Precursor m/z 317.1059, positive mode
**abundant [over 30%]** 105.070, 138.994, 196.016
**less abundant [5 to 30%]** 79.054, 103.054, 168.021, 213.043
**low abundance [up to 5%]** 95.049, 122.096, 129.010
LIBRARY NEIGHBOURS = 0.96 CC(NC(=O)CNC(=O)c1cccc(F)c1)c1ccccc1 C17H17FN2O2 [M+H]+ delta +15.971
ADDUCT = [M+H]+
FORMULA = C17H17ClN2O2
FRAGMENTS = 213.043 C9H10ClN2O2+, 196.016 C9H7ClNO2+, 168.021 C8H7ClNO+, 138.994 C7H4ClO+, 122.096 C8H12N+, 105.070 C8H9+, 103.054 C8H7+, 79.054 C6H7+
SMILES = CC(NC(=O)CNC(=O)c1cccc(Cl)c1)c1ccccc1
INSTRUMENT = Orbitrap ID-X
COLLISION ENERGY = NCE 15/20/60 merged
